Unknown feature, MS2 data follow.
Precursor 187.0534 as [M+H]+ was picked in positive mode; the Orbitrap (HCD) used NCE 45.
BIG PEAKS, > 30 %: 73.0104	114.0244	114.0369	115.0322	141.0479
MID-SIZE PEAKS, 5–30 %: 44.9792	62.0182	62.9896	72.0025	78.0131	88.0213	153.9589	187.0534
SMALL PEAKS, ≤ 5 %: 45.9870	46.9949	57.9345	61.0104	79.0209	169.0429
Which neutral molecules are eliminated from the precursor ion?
CH2O2 (formic acid (or H2O + CO)) to 141.0479
MolecularFormula:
C7H10N2O2S
Structure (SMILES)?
Cc1csc(NC(C)C(=O)O)n1
Structure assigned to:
2-[(4-methyl-1,3-thiazol-2-yl)amino]propanoic acid
